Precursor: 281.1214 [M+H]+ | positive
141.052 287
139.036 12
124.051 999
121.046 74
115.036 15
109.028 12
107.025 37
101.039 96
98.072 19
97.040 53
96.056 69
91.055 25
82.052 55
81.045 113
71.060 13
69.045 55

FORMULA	C13H14F2N4O
SMILES	CC(NC(=O)Nc1cnn(C)c1)c1ccc(F)c(F)c1
INSTRUMENT	Bruker timsTOF Pro 2
COLLISION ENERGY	40 eV
CCS	168.8
